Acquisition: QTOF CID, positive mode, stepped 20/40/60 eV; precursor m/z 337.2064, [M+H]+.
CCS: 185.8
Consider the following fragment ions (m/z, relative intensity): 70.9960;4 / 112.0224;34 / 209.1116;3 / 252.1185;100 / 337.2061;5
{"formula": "C17H28N4OS", "smiles": "CC(C)=CCNC(=O)NCC1CCN(Cc2csc(C)n2)CC1"}
